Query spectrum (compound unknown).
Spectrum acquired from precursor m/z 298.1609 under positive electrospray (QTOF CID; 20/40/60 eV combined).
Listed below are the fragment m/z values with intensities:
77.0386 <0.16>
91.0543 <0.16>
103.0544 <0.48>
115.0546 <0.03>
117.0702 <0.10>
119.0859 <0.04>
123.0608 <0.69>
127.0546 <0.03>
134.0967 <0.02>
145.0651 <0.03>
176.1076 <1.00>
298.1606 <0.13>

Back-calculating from [M+H-NH3]+, 298.1609 + 16.0193 yields a neutral mass of 314.1802 Da.
Searched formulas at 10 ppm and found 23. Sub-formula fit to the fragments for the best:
C16H24F2N2O2 -1.3 ppm, 99%
C19H23FN2O +2.3 ppm, 100%
C16H27FN2OS -8.4 ppm, 99%
The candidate C19H23FN2O wins on explained fragment intensity; error +2.3 ppm, RDBE 9.
Assign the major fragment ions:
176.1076 C11H14NO+, loss of C8H7F
123.0608 C8H8F+, loss of C11H13NO
119.0859 C9H11+, loss of C10H10FNO
117.0702 C9H9+, loss of C10H12FNO
103.0544 C8H7+, loss of C11H14FNO
91.0543 C7H7+, loss of C12H14FNO; benzyl/tropylium
77.0386 C6H5+, loss of C13H16FNO; phenyl
Bond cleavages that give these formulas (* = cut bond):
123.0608 *C(C)c1ccc(F)cc1
119.0859 *CCC(*)c1ccccc1
117.0702 *CCC(*)c1ccccc1
91.0543 *C(*)c1ccccc1
The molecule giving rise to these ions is c1cc(C(C)N(C)C(=O)CCC(N)c2ccccc2)ccc1F (C19H23FN2O).
